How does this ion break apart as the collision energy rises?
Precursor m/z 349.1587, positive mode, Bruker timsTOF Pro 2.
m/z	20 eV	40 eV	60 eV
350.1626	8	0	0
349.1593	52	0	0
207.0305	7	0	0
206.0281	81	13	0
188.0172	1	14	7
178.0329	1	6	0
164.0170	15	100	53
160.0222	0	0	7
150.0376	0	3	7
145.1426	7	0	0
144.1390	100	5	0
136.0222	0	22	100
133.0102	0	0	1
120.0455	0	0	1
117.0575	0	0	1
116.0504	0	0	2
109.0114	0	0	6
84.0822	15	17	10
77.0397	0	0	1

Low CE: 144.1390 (C8H18NO+) most intense. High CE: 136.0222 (C7H6NS+) most intense.
1. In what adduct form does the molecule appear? [M+H]+
2. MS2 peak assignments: 206.0281 C10H8NO2S+; 188.0172 C10H6NOS+; 164.0170 C8H6NOS+; 144.1390 C8H18NO+; 136.0222 C7H6NS+; 84.0822 C5H10N+
3. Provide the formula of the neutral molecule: C18H24N2O3S
4. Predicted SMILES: CCCOC1CCCN(C(=O)CC2Sc3ccccc3NC2=O)C1
